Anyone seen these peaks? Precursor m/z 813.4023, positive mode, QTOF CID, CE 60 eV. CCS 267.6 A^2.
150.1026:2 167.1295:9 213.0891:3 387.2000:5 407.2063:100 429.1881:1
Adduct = [2M+H]+
Neutral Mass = 406.1980
Formula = C21H25F3N4O
Groups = amide; benzene ring; trifluoromethyl
Smiles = O=C(NCc1nnc2n1CCCCC2)C1(c2cccc(C(F)(F)F)c2)CCCC1
